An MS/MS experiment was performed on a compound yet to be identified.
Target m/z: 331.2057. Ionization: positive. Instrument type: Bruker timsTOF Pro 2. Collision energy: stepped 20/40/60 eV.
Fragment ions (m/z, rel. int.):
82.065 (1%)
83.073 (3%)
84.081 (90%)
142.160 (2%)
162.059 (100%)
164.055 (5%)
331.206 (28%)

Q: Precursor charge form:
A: [M+H]+
Q: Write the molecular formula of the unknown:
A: C16H30N2O3S
Q: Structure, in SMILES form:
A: CS(=O)(=O)N1CCCCC1C(=O)NCC1CCCCCCC1
Q: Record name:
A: N-(cyclooctylmethyl)-1-methanesulfonylpiperidine-2-carboxamide
